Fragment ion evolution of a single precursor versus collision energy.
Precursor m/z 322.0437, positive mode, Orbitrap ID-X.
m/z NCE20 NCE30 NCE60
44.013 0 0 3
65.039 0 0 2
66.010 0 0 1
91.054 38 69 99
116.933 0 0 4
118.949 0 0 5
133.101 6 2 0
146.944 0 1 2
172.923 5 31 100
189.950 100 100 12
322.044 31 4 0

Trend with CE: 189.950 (C5H5BrNO2+) dominant early, 172.923 (C5H2BrO2+) dominant late.
By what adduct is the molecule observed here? [M+H]+
What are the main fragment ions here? 189.950 C5H5BrNO2+, 172.923 C5H2BrO2+, 91.054 C7H7+
Molecular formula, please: C15H16BrNO2
Structure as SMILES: CC(CCc1ccccc1)NC(=O)c1ccc(Br)o1
Record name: 5-bromo-N-(4-phenylbutan-2-yl)furan-2-carboxamide
